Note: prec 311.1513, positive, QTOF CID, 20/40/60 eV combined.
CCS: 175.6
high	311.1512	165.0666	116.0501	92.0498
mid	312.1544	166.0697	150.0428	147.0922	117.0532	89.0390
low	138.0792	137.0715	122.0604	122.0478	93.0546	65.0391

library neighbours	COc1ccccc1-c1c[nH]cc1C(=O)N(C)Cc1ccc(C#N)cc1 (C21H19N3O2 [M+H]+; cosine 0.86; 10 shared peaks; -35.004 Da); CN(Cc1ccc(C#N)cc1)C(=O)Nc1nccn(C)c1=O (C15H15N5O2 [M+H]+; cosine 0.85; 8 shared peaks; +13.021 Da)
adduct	[M+H]+
formula	C17H18N4O2
smiles	COc1ccc(C)nc1NC(=O)N(C)Cc1ccc(C#N)cc1
